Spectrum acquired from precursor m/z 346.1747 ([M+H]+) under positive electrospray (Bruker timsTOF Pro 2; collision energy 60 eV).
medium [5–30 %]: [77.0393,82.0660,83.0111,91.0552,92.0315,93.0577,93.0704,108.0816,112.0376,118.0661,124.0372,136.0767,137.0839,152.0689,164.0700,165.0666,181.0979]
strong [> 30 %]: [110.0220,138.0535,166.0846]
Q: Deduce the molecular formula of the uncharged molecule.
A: C16H22F3N3O2
Q: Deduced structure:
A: Oc1cc(C(=O)NC2CCCN(CC(F)(F)F)C2)cc(C(C)C)n1
